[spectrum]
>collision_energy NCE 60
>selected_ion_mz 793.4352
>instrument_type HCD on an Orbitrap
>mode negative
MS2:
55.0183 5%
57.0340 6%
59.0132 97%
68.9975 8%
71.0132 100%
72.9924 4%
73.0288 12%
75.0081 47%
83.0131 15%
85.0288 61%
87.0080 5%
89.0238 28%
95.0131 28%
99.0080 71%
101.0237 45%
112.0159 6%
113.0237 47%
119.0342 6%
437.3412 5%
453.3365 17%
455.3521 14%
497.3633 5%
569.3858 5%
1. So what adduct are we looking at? [M-H]-
2. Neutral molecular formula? C42H66O14
3. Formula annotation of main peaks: 99.0080 C4H3O3-, 71.0132 C3H3O2-, 59.0132 C2H3O2-
4. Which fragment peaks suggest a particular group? 113.0237 = hexuronic-acid or hexose ring fragment, 59.0132 = acetate or sugar cross-ring ion
5. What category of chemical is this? Lipids and lipid-like molecules > Prenol lipids
6. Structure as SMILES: C1(O)C(CO)OC(OC2C(OC3CCC4(C)C(CCC5(C)C4CC=C4C6CC(C)(C)CCC6(C(=O)O)CCC45C)C3(C)C)OC(C(=O)O)C(O)C2O)C(O)C1O
7. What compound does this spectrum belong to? Zingibroside R1
8. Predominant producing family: Araliaceae
